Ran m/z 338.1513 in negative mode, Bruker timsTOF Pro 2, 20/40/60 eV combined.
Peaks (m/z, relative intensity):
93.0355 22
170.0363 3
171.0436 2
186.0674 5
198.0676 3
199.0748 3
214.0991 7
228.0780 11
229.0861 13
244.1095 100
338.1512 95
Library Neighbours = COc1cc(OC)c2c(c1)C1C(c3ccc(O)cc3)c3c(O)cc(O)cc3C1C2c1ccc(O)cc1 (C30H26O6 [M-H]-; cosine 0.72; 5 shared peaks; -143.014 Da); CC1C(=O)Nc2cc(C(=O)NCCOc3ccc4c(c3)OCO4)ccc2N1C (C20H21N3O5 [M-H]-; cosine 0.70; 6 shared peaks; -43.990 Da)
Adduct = [M-H]-
Formula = C19H21N3O3
Smiles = CC(COc1ccccc1)NC(=O)c1ccc2c(c1)NC(=O)CN2C
